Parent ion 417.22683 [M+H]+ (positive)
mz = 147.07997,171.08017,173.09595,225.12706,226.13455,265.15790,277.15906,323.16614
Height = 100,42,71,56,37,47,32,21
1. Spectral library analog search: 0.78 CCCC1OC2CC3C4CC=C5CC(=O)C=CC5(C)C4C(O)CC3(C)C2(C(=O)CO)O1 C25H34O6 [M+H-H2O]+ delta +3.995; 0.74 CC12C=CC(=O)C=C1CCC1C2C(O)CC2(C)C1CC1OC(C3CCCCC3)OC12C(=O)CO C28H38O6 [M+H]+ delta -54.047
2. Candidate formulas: C14H30F2N6O6 (+0.2 ppm), C24H32O6 (-0.8 ppm), C23H27F3N4 (+1.9 ppm), C19H35F3O4S (-3.0 ppm); 48 CHNOPSFCl formulas within 5 ppm
3. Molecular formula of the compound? C24H32O6
4. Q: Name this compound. Desonide
5. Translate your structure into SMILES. CC1(C)OC2CC3C4CCC5=CC(=O)C=CC5(C)C4C(O)CC3(C)C2(C(=O)CO)O1
6. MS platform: Orbitrap ID-X
7. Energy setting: NCE 30
